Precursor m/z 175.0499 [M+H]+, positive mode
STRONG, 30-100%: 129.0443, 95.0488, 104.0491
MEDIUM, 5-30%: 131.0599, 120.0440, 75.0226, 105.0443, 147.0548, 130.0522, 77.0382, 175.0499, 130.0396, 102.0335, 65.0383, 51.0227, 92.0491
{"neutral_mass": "174.0429", "candidate_formulas": "C9H6N2O2 (-1.7 ppm), C6H10ClF3 (+1.8 ppm), C4H7ClN6 (+3.2 ppm)", "formula": "C9H6N2O2", "precursor_ion": "C9H7N2O2+", "fragments": "147.0548 C8H7N2O+, 131.0599 C8H7N2+, 130.0522 C8H6N2+, 129.0443 C8H5N2+, 77.0382 C6H5+", "neutral_losses": "CO (carbon monoxide) to 147.0548, CO2 (carbon dioxide) to 131.0599, CH2O2 (formic acid (or H2O + CO)) to 129.0443", "smiles": "O=C(O)c1ccc2nccnc2c1", "name": "Quinoxaline-6-carboxylic acid", "instrument": "Orbitrap ID-X", "collision_energy": "NCE 60"}
